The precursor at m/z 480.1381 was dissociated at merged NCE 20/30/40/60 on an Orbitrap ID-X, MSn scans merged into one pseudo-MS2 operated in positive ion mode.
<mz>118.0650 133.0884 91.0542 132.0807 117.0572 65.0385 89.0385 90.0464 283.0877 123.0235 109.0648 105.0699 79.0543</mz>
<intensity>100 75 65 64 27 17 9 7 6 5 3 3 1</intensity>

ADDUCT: [M+H]+
FORMULA: C25H22FN3O4S
FRAGMENTS: 283.0877 C16H12FN2O2+, 133.0884 C9H11N+, 132.0807 C9H10N+, 123.0235 C7H4FO+, 118.0650 C8H8N+, 117.0572 C8H7N+, 91.0542 C7H7+, 89.0385 C7H5+
SMILES: c1cc(S(=O)(=O)N2c3ccccc3CC2C)cc(C(=O)Nc2ccc3c(c2)CCC(=O)N3)c1F
